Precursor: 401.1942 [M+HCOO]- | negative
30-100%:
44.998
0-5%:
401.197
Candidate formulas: C18H24N6O2 (-0.2 ppm), C12H30Cl2N8 (-3.0 ppm), C15H25FN6O3 (-3.4 ppm); 23 CHNOPSFCl formulas within 5 ppm. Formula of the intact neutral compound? C18H24N6O2. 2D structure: NC(=O)CCN(Cc1ccccc1)C(=O)c1cn(C2CCNCC2)nn1. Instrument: Orbitrap ID-X. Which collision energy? NCE 15%.
